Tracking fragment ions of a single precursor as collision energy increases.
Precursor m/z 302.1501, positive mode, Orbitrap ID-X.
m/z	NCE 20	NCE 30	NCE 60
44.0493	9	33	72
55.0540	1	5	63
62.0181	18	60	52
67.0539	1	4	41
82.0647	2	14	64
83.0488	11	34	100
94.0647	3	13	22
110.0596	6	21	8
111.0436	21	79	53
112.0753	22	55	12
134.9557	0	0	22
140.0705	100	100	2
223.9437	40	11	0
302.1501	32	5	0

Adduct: [M+H]+
Fragments: 112.0753 C6H10NO+; 110.0596 C6H8NO+; 94.0647 C6H8N+; 83.0488 C5H7O+; 82.0647 C5H8N+; 67.0539 C5H7+; 55.0540 C4H7+; 44.0493 C2H6N+
Formula: C16H19N3O3
Smiles: n1c(-c2ccc(OCC)cc2)noc1C12CNCC1COC2
